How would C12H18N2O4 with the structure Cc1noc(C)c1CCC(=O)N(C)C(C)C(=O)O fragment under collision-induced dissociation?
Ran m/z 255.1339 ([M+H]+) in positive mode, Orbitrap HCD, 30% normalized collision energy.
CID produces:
|mz|Abundance|label|
|:---|:---|:---|
|104.0702|1.000|C4H10NO2+|
|58.0649|0.780|C3H8N+|
|110.0596|0.455|C6H8NO+|
|68.0491|0.051|C4H6N+|
|170.0809|0.034||
|152.0702|0.033|C8H10NO2+|
